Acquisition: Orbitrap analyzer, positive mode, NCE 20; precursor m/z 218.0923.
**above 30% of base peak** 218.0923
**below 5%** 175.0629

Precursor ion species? [M+H]+. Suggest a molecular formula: C11H11N3O2. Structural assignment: Cc1cc(C)n(-c2ccc(C(=O)O)cn2)n1.
